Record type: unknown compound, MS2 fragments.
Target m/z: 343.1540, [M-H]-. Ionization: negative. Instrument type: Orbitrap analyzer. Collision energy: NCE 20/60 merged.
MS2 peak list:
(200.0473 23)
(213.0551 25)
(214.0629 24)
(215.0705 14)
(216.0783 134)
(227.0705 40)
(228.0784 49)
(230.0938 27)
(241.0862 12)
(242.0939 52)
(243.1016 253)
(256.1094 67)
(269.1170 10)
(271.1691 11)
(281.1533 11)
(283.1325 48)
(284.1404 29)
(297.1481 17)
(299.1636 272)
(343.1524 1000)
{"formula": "C20H24O5", "smiles": "CC(C)c1cc2c(c(O)c1O)C13CCCC(C)(C)C1C(OC3=O)C2=O", "name": "Galdosol", "reported_from": "Salvia canariensis, Salvia officinalis, Salvia mellifera, Salvia lanata"}
